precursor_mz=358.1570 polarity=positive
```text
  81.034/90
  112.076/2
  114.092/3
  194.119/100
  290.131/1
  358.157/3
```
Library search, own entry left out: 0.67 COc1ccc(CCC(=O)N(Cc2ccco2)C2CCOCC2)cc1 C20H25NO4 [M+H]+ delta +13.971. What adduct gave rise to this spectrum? [M+H]+. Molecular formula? C19H20FN3O3. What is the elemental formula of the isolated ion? C19H21FN3O3+. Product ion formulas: 81.034 C5H5O+. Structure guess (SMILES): Fc1ccccc1-c1noc(CN(Cc2ccco2)CC2CCCO2)n1. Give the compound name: {[3-(2-fluorophenyl)-1,2,4-oxadiazol-5-yl]methyl}[(furan-2-yl)methyl][(oxolan-2-yl)methyl]amine. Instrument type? Bruker timsTOF Pro 2. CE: 20/40/60 eV combined. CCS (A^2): 183.8.
